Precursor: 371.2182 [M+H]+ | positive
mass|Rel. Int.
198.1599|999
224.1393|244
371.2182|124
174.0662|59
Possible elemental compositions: C14H26F4N6O (+1.4 ppm), C19H26N6O2 (-2.2 ppm), C12H31FN8S2 (+3.3 ppm); 28 CHNOPSFCl formulas within 5 ppm. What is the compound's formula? C19H26N6O2. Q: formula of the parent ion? C19H27N6O2+. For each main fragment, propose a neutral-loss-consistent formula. 224.1393 C11H18N3O2+, 198.1599 C10H20N3O+, 174.0662 C9H8N3O+. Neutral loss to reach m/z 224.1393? C8H9N3. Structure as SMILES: CCN1CCN(C2CCN(C(=O)Nc3ccc(C)c4cn[nH]c34)CC2)C1=O. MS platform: Orbitrap ID-X. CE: NCE 15.
